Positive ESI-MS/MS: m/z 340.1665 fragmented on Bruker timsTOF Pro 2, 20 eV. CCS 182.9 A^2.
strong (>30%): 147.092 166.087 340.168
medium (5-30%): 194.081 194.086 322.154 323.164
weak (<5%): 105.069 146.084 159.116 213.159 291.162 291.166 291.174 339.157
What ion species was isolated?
[M+H]+
Which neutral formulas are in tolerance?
C19H21N3O3 (+2.7 ppm), C17H18FN7 (-4.6 ppm), C16H22F5NO (-8.6 ppm), C13H26ClN3O5 (+9.2 ppm), C12H26N3O6P (+9.7 ppm); 45 CHNOPSFCl formulas within 10 ppm
What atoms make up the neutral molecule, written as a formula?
C19H21N3O3
Proposed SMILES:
Cc1cc2cc(NC(=O)CN3C(=O)C4CCCCC4C3=O)ccc2[nH]1
